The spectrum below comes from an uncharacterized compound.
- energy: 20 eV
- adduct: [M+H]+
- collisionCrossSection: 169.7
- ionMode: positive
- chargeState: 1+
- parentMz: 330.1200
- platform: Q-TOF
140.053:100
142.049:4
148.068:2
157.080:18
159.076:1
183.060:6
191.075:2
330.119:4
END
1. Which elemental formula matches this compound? C13H17F2N5OS
2. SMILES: c1nn(CC(F)F)cc1NC(=O)NC(C)(CC)c1nccs1
